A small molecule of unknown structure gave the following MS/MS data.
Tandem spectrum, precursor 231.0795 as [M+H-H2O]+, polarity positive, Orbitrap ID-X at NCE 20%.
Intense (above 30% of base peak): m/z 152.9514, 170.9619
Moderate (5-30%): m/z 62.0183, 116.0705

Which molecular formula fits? C9H16N2O4S. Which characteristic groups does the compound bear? alcohol; thioether. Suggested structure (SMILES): C1(O)C(O)C(CO)OC2SC(NCC)=NC21. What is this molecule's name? 2-(Ethylamino)-5-(hydroxymethyl)-5,6,7,7a-tetrahydro-3aH-pyrano[3,2-d][1,3]thiazole-6,7-diol.
